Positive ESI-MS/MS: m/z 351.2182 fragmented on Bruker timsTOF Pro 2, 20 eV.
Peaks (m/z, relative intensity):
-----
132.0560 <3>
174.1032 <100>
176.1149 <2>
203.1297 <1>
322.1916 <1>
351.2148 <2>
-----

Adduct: [M+H]+
Formula: C21H26N4O
Name: {[(2S,3R)-2-phenyloxolan-3-yl]methyl}({[1-(propan-2-yl)-1H-pyrazolo[3,4-b]pyridin-5-yl]methyl})amine
Smiles: C1CC(CNCc2cnc3c(cnn3C(C)C)c2)C(c2ccccc2)O1
